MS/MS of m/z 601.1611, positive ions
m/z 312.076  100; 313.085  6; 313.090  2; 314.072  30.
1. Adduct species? [2M+Na]+
2. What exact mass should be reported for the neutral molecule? 289.0870
3. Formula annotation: C16H16ClNO2
4. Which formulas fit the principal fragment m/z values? 312.076 C16H16ClNNaO2+
5. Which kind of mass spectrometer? Bruker timsTOF Pro 2
6. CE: 20 eV
7. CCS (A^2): 238.0
